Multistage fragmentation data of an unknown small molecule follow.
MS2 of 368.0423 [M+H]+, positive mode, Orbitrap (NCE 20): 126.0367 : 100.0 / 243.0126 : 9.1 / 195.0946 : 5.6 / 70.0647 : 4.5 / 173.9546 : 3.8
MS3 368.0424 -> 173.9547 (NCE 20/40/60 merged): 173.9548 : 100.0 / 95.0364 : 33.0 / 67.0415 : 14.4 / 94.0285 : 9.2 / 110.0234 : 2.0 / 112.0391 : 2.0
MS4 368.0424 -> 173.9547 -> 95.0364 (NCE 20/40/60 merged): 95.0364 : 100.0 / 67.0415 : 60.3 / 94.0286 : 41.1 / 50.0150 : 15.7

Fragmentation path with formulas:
C15H19BrN3OS+ -(C10H14N2S)-> C5H5BrNO+ -(Br)-> C5H5NO+
- Suggest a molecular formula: C15H18BrN3OS
- Proposed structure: Cc1nc(C)c(CN2CCC(Oc3ccncc3Br)C2)s1
